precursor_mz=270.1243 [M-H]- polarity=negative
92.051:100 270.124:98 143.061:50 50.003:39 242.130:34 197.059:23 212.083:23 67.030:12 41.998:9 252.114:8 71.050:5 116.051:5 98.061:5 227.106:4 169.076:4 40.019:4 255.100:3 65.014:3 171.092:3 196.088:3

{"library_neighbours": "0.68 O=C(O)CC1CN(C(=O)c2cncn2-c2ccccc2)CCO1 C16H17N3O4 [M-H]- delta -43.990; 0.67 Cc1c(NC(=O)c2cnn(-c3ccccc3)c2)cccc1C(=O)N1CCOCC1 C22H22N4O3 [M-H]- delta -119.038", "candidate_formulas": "C12H21ClF3N (+0.4 ppm), C7H21N5O4S (+0.6 ppm), C15H17N3O2 (-1.8 ppm), C10H17F4N3O (+3.0 ppm), C8H17N9S (-4.4 ppm); 8 CHNOPSFCl formulas within 5 ppm", "formula": "C15H17N3O2", "fragments": "242.130 C14H16N3O-, 197.059 C11H7N3O-, 143.061 C9H7N2-, 92.051 C6H6N-, 50.003 C3N-", "diagnostic_ions": "41.998 = cyanate", "smiles": "CC(NC(=O)C1(O)CC1)c1ccc(-n2ccnc2)cc1", "instrument": "Orbitrap ID-X, MSn scans merged into one pseudo-MS2", "collision_energy": "NCE 20/30/40/60 merged"}
